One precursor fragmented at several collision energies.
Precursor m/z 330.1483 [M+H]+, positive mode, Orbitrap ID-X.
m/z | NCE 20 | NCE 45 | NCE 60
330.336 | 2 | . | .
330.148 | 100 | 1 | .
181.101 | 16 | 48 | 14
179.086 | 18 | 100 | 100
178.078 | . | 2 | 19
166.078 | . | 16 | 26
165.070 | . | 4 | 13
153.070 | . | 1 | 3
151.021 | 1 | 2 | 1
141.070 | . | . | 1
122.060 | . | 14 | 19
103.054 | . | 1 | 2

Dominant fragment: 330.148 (C22H20NO2+) at low energy, 179.086 (C14H11+) at high energy.
- Which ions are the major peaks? 181.101 C14H13+, 179.086 C14H11+, 178.078 C14H10+, 166.078 C13H10+, 165.070 C13H9+, 122.060 C7H8NO+
- Suggest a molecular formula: C22H19NO2
- Tentative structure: COc1ccc(NC(=O)C2(C)c3ccccc3-c3ccccc32)cc1
- Name: N-(4-methoxyphenyl)-9-methyl-9H-fluorene-9-carboxamide
